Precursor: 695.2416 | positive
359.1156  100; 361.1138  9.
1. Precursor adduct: [2M+Na]+
2. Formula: C15H20N4O3S
3. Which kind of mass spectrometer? Bruker timsTOF Pro 2
4. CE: 40 eV
5. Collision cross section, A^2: 260.7
